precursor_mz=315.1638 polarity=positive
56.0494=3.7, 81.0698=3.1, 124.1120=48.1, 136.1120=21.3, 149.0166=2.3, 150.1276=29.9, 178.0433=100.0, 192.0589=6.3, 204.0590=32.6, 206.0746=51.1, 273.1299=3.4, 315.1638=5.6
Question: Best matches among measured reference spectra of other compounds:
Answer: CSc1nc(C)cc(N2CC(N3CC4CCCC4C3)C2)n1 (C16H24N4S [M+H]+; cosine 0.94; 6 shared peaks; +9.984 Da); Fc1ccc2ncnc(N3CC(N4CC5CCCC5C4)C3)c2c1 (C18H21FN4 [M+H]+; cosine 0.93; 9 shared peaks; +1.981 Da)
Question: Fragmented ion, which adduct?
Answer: [M+H]+
Question: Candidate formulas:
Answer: C17H22N4S (0.0 ppm), C14H23FN4OS (-3.6 ppm), C14H29ClFO2P (-4.0 ppm); 17 CHNOPSFCl formulas within 5 ppm
Question: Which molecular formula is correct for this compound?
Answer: C17H22N4S
Question: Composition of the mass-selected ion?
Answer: C17H23N4S+
Question: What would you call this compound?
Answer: 1-{7-methylthieno[3,2-d]pyrimidin-4-yl}-3-{octahydrocyclopenta[c]pyrrol-2-yl}azetidine
Question: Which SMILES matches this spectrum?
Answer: Cc1csc2c(N3CC(N4CC5CCCC5C4)C3)ncnc12
Question: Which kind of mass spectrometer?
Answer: Orbitrap ID-X
Question: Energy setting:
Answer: 45% (normalized)
